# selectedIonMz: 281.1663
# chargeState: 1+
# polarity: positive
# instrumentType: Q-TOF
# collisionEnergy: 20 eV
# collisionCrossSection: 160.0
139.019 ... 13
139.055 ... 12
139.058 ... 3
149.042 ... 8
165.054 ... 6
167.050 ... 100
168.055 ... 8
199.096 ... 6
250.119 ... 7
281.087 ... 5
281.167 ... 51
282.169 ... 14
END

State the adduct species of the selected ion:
[M+H]+
Empirical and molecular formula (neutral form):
C15H21FN2O2
What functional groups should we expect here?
amide; secondary amine; benzene ring; piperidine; aryl fluoride
Structure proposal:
c1(F)cccc(C(=O)N2CCC(NC)CC2)c1OCC
Putative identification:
1-(2-ethoxy-3-fluorobenzoyl)-N-methylpiperidin-4-amine
